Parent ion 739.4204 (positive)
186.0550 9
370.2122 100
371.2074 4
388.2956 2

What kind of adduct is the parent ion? [2M+H]+. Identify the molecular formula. C21H27N3O3. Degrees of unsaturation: 10. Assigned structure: COc1cnc2ccccc2c1C(=O)N1CCC(N2CCCOCC2)CC1. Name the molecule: 3-methoxy-4-[4-(1,4-oxazepan-4-yl)piperidine-1-carbonyl]quinoline. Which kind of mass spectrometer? Bruker timsTOF Pro 2. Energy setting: 20/40/60 eV combined. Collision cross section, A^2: 273.9.
